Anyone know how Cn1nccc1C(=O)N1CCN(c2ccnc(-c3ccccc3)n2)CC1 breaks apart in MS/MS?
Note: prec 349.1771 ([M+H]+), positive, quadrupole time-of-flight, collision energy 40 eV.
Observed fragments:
[109.0408,100] | [152.0834,4] | [155.0620,3] | [157.0771,2] | [171.0927,3] | [172.0888,3] | [173.0736,4] | [178.0986,88] | [185.0954,2] | [198.1036,26] | [239.1301,2] | [349.1782,84]
CCS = 190.0
